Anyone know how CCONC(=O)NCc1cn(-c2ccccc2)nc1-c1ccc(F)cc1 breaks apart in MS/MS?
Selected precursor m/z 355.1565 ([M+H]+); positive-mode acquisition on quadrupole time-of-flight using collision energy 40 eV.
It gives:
Ion m/z	Abundance	ion
104.0503	0.067
130.0657	0.072
145.0765	0.118	C9H9N2+
147.0488	0.081
148.0563	0.120
163.0676	0.130	C9H8FN2+
175.0674	0.108	C10H8FN2+
190.0781	0.075	C10H9FN3+
218.0728	0.070	C11H9FN3O+
222.0715	0.058	C15H9FN+
224.0870	0.051
234.0714	0.074	C16H9FN+
235.0784	0.052
238.0899	0.066	C15H11FN2+
239.0981	0.238	C15H12FN2+
249.0825	0.105	C16H10FN2+
250.0899	0.120	C16H11FN2+
251.0982	0.541	C16H12FN2+
266.1090	1.000	C16H13FN3+
294.1041	0.501	C17H13FN3O+
CCS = 189.4
